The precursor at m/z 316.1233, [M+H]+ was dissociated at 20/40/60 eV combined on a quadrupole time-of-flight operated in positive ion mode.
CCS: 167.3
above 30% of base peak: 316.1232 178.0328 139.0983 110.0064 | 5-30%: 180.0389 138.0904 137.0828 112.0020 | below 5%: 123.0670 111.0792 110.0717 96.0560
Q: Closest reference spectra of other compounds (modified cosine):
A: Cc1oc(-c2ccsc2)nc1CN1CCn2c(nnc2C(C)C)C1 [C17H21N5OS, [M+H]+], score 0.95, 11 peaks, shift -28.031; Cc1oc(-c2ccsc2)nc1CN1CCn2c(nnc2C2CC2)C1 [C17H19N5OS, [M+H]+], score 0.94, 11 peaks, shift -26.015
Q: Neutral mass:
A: 315.1154
Q: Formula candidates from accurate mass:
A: C15H17N5OS (+2.0 ppm), C12H15F6N3 (-3.2 ppm), C14H22ClN3OS (-3.8 ppm), C11H17N5O6 (-5.9 ppm), C13H27Cl2NOS (-9.6 ppm); 43 CHNOPSFCl formulas within 10 ppm
Q: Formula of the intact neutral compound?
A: C15H17N5OS
Q: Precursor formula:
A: C15H18N5OS+
Q: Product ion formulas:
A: 178.0328 C9H8NOS+; 139.0983 C6H11N4+; 137.0828 C6H9N4+; 123.0670 C5H7N4+; 110.0717 C5H8N3+; 96.0560 C4H6N3+
Q: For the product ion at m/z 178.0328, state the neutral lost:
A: C6H10N4
Q: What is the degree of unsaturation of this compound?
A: 10
Q: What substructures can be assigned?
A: tertiary amine, thiophene
Q: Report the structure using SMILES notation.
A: Cc1oc(-c2ccsc2)nc1CN1CCn2c(C)nnc2C1
